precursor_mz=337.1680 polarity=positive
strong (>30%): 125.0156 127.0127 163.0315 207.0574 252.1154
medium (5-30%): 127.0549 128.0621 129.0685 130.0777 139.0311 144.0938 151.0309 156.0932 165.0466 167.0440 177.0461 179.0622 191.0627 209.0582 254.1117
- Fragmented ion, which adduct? [M+H]+
- Neutral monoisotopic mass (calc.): 336.1605
- What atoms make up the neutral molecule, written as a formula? C18H25ClN2O2
- Assign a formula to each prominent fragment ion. 252.1154 C14H19ClNO+; 163.0315 C10H8Cl+; 125.0156 C7H6Cl+
- Substructures: amide; secondary amine; benzene ring; aryl chloride
- What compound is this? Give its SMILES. C1CC(CNC(C)C(=O)NC2CC2)(c2cccc(Cl)c2)CCO1
- Instrument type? Bruker timsTOF Pro 2
- CE: 40 eV
- Collision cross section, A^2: 185.2
